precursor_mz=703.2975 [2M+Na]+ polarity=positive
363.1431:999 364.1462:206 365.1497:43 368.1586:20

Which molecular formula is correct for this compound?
C18H20N4O3
Which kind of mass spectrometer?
Bruker timsTOF Pro 2
Energy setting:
20 eV
CCS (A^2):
277.4
